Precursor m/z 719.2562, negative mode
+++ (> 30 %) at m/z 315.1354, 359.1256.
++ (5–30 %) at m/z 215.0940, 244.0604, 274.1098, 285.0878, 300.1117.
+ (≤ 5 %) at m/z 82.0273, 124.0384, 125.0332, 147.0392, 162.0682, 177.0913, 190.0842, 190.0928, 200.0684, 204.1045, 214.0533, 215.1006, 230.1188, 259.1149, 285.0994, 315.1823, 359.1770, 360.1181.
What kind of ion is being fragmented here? [2M-H]-. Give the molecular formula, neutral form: C18H20N2O6. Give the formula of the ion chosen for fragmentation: C36H39N4O12-. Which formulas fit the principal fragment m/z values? 359.1256 C18H19N2O6-; 315.1354 C17H19N2O4-; 285.0878 C15H13N2O4-; 274.1098 C15H16NO4-; 244.0604 C13H10NO4-; 177.0913 C11H13O2-. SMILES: COc1cc2c(cc1OC)C(CC(=O)O)N(C(=O)c1cc(C)no1)CC2. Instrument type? Bruker timsTOF Pro 2. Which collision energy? 60 eV. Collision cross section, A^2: 255.3.
